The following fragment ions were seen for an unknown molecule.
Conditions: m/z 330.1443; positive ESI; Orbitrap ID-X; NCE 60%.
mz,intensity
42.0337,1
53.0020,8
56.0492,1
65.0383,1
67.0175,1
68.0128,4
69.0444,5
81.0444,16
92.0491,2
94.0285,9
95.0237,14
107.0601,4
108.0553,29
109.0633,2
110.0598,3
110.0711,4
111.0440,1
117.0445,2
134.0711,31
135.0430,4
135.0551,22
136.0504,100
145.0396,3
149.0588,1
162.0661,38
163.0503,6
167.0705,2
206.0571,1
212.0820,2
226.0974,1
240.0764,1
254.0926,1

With [M+H]+ as the ion type, we get M = 330.1443 - 1.0073 = 329.1370.
With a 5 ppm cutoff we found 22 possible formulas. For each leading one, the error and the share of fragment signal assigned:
C12H20ClN7O2 +1.0 ppm, 99%
C11H20N7O3P +1.5 ppm, 100%
C17H19N3O4 -1.6 ppm, 98%
Candidate C17H19N3O4 preferred (-1.6 ppm, RDBE 10); candidates such as C11H20N7O3P achieve the same coverage only with more heteroatom kinds.
Interpreting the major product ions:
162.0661 C8H8N3O+, loss of C9H12O3
136.0504 C6H6N3O+, loss of C11H14O3
135.0551 C7H7N2O+, loss of C10H13NO3
134.0711 C7H8N3+, loss of C10H12O4
110.0711 C5H8N3+, loss of C12H12O4
108.0553 C5H6N3+, loss of C12H14O4
107.0601 C6H7N2+, loss of C11H13NO4
53.0020 C3HO+, loss of C14H19N3O3
These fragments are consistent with 2-amino-7-(3,4,5-trimethoxyphenyl)-7,8-dihydroquinazolin-5(6H)-one, C17H19N3O4 (COc1cc(C2CC(=O)c3cnc(N)nc3C2)cc(OC)c1OC).
Spatial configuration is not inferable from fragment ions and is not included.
